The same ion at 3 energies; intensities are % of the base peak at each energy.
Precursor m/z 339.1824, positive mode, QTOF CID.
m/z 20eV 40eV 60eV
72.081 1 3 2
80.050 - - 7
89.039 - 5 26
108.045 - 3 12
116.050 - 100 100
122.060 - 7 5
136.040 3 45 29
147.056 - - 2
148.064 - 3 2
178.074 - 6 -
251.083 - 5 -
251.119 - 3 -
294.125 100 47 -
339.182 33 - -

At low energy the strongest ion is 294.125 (C17H16N3O2+), but at high energy 116.050 (C8H6N+) outgrows it.
Q: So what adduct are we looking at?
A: [M+H]+
Q: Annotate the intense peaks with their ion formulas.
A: 294.125 C17H16N3O2+, 136.040 C7H6NO2+, 116.050 C8H6N+, 108.045 C6H6NO+, 89.039 C7H5+
Q: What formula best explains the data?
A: C19H22N4O2
Q: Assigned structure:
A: Cc1ccc(C(=O)N(CCN(C)C)Cc2cccc(C#N)c2)c(=O)[nH]1
